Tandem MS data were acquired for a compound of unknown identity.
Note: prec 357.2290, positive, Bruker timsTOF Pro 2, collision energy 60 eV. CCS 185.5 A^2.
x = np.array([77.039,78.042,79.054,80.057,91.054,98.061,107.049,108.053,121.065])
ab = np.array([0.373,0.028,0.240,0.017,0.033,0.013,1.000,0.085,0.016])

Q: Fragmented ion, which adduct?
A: [M+H]+
Q: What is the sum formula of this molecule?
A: C20H28N4O2
Q: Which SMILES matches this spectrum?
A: COC1CN(Cc2ccccc2OC2CCCC2)CC1c1cn(C)nn1
Q: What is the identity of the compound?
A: 4-[(3S,4S)-1-{[2-(cyclopentyloxy)phenyl]methyl}-4-methoxypyrrolidin-3-yl]-1-methyl-1H-1,2,3-triazole
